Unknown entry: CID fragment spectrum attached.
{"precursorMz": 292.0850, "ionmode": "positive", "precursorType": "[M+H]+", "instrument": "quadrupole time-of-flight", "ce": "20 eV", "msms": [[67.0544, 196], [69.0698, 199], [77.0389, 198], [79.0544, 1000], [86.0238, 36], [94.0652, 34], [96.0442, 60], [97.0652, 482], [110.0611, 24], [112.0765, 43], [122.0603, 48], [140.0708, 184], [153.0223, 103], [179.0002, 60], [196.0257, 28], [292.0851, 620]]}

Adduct [M+H]+ -> M = 292.0850 - 1.0073 = 291.0777 Da
Mass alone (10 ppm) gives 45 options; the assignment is C14H14ClN3O2, error +0.9 ppm, RDBE 9.
The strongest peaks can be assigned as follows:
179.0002 C8H4ClN2O+, loss of C6H11NO
153.0223 C7H6ClN2+, loss of C7H9NO2
97.0652 C6H9O+, loss of C8H6ClN3O
79.0544 C6H7+, loss of C8H8ClN3O2
77.0389 C6H5+, loss of C8H10ClN3O2; phenyl
69.0698 C5H9+, loss of C9H6ClN3O2
67.0544 C5H7+, loss of C9H8ClN3O2
With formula C14H14ClN3O2, the structure that explains the spectrum is c1ccc(-c2noc(N3CC4C(CO)C4C3)n2)cc1Cl.
